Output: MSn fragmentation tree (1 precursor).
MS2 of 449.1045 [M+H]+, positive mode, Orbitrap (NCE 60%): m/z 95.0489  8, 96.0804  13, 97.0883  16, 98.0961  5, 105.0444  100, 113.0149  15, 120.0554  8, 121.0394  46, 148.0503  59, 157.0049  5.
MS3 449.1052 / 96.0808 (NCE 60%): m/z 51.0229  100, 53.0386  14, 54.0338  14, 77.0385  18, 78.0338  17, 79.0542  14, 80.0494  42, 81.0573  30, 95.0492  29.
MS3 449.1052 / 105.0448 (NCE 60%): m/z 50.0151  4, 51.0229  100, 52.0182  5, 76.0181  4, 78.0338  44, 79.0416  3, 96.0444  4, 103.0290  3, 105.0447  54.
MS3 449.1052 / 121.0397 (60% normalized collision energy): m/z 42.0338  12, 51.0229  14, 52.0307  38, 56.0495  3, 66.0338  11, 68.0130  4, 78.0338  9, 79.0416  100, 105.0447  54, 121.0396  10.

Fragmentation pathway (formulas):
C20H22ClN4O4S+, minus C14H12ClN3O4S gives C6H10N+
FORMULA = C20H21ClN4O4S
SMILES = COc1ccc(Cl)cc1S(=O)(=O)NC1(c2nc(-c3ccncc3)no2)CCCCC1
